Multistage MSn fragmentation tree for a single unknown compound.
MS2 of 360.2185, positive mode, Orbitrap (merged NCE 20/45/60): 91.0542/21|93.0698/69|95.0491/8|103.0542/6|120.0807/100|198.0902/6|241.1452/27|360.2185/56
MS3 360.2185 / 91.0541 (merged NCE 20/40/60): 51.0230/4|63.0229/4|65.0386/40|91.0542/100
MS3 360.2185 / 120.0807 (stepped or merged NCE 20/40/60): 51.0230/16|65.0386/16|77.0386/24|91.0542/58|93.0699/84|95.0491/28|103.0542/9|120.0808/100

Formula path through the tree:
C22H26N5+, minus C15H19N5 gives C7H7+
C22H26N5+, minus C14H16N4 gives C8H10N+
How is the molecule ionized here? [M+H]+. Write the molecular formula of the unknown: C22H25N5. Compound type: Organoheterocyclic compounds > Quinolines and derivatives > Imidazoquinolines. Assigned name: TLR7/8 agonist 1. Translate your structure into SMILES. CCCCc1nc2c(N)nc3ccccc3c2n1Cc1ccc(CN)cc1.
